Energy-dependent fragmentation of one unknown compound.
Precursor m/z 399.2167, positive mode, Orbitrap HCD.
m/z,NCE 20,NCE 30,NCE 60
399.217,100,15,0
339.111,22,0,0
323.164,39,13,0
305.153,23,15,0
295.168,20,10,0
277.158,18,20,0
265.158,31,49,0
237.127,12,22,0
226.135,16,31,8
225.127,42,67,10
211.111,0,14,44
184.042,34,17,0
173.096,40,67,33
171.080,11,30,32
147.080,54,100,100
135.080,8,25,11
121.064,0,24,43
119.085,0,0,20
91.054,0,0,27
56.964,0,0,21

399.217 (C24H31O5+) rules the low-energy spectrum, and 147.080 (C10H11O+) rules the high-energy one.
Q: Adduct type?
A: [M+H-H2O]+
Q: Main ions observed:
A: 323.164 C21H23O3+, 305.153 C21H21O2+, 295.168 C20H23O2+, 277.158 C20H21O+, 265.158 C19H21O+, 237.127 C17H17O+, 226.135 C16H18O+, 225.127 C16H17O+
Q: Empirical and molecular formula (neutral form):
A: C24H32O6
Q: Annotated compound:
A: Desonide
Q: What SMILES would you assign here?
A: CC1(C)OC2CC3C4CCC5=CC(=O)C=CC5(C)C4C(O)CC3(C)C2(C(=O)CO)O1
